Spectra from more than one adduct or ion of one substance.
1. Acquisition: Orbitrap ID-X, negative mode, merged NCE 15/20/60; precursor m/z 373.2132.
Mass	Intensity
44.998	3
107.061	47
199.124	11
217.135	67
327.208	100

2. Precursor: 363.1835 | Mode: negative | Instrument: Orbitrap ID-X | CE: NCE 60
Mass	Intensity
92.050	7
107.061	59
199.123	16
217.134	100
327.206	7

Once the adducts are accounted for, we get 328.2150 from 373.2132 as [M+HCOO]-, 328.2141 from 363.1835 as [M+Cl]-.
Question: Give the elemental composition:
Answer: C20H28N2O2
Question: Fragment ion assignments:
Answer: from the [M+HCOO]- precursor, 327.208 C20H27N2O2-; 217.135 C13H17N2O-; 199.124 C13H15N2-; 107.061 C6H7N2-
Question: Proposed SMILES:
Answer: O=C(Nc1ccccc1NC(=O)C1CCCCC1)C1CCCCC1
